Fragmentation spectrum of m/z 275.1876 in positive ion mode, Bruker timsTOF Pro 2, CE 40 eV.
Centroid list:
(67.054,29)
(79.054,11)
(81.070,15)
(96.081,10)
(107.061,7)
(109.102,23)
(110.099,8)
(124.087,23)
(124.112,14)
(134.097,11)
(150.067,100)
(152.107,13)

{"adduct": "[M+H]+", "neutral_mass": "274.1794", "precursor_ion": "C15H23N4O+", "fragments": "152.107 C9H14NO+, 150.067 C7H8N3O+, 134.097 C9H12N+, 124.112 C8H14N+, 124.087 C6H10N3+, 109.102 C8H13+, 81.070 C6H9+, 67.054 C5H7+", "formula": "C15H22N4O", "rdbe": "7", "groups": "urea, pyrrolidine", "smiles": "Cc1cc(NC(=O)N2CCCC2C2CCC2)nnc1C"}
